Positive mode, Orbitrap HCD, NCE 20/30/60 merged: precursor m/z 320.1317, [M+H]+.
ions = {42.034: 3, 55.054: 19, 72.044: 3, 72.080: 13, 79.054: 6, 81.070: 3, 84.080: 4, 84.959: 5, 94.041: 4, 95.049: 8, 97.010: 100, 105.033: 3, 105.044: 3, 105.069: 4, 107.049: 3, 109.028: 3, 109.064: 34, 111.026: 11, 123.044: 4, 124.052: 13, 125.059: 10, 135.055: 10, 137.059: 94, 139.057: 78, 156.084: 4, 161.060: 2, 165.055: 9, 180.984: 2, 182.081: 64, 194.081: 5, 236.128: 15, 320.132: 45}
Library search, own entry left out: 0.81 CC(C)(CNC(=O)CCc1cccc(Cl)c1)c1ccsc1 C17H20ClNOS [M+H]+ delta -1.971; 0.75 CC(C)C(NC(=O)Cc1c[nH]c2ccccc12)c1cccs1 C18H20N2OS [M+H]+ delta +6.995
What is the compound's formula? C17H21NO3S
Major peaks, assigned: 182.081 C9H12NO3+, 139.057 C8H11S+, 137.059 C8H9O2+
Structure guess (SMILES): COc1ccc(OCC(=O)NCC(C)(C)c2ccsc2)cc1
